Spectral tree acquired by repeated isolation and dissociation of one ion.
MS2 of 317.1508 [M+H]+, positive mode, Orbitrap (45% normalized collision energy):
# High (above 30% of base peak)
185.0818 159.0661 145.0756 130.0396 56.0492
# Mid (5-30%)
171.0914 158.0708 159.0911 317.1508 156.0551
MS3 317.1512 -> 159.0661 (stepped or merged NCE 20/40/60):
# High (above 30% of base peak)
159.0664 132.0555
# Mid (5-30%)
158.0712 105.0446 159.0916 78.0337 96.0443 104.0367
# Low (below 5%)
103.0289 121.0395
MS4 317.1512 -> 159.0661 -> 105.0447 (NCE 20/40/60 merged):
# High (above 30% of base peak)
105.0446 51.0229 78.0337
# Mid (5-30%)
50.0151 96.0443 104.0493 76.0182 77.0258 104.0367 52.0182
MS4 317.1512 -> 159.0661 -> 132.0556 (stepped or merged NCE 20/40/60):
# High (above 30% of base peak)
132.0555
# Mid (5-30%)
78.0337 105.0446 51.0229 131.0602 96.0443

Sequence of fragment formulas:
C18H17N6+ -(C10H10N2)-> C8H7N4+ -(C2H2N2)-> C6H5N2+
C18H17N6+ -(C10H10N2)-> C8H7N4+ -(CHN)-> C7H6N3+
Question: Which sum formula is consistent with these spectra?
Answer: C18H16N6
Question: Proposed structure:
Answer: Cc1nc2ccccc2n1C1CN(c2ncnc3ncccc23)C1
